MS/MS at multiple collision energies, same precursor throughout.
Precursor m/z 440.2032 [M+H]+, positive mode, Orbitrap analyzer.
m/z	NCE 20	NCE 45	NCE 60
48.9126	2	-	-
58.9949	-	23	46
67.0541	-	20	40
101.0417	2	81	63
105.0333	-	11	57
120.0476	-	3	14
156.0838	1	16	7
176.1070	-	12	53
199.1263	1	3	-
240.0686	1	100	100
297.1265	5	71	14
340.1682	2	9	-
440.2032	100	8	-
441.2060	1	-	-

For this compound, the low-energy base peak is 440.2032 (C21H34N3O3S2+) and the high-energy base peak is 240.0686 (C11H14NO3S+).
Major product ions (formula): 297.1265 C14H21N2O3S+, 240.0686 C11H14NO3S+, 176.1070 C11H14NO+, 156.0838 C8H14NS+, 120.0476 C4H10NOS+, 105.0333 C7H5O+, 101.0417 C5H9S+, 67.0541 C5H7+. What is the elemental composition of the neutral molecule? C21H33N3O3S2. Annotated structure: CCN(CC)S(=O)(=O)c1ccc(C(=O)N2CCCN(C3CCSCC3)CC2)cc1.
